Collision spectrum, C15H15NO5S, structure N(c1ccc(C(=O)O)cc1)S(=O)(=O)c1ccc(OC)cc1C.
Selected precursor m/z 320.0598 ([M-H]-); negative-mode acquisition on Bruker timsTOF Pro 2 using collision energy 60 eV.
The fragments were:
91.0430	733	C6H5N-
92.0513	774	C6H6N-
106.0421	677	C7H6O-
107.0505	675	C7H7O-
121.0299	530	C7H5O2-
151.9933	541	C7H4O2S-
157.0659	999
196.0770	599
CCS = 173.5
